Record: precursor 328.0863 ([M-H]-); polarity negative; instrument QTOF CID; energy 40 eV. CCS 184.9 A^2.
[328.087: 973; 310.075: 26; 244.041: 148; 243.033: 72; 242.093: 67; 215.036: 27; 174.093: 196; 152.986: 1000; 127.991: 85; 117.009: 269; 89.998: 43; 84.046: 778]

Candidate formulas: C17H16ClN3O2 (+1.4 ppm), C15H15N5O2S (-3.2 ppm), C9H21Cl2N7S (-6.2 ppm), C12H18F3NO4S (+8.2 ppm); 61 CHNOPSFCl formulas within 10 ppm. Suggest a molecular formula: C17H16ClN3O2. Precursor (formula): C17H15ClN3O2-. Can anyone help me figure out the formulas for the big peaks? 243.033 C13H8ClN2O-, 174.093 C11H12NO-, 152.986 C6H2ClN2O-, 117.009 C6HN2O-, 84.046 C4H6NO-. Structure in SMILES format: C(c1cccc(C(=O)Nc2ccc(Cl)cn2)c1)N1CCCC1=O.
